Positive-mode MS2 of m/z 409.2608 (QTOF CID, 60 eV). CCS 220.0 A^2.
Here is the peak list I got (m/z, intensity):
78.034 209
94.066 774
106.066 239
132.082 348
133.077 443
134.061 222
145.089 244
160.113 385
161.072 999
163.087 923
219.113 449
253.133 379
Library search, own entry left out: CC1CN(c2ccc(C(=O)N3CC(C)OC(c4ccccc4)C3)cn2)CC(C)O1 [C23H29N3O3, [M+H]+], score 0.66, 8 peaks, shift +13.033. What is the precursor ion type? [M+H]+. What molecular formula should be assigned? C24H32N4O2. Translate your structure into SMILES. Cc1cccc(N2CCN(C(=O)c3ccc(N4CC(C)OC(C)C4)nc3)CC2)c1C. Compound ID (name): 4-{5-[4-(2,3-dimethylphenyl)piperazine-1-carbonyl]pyridin-2-yl}-2,6-dimethylmorpholine.
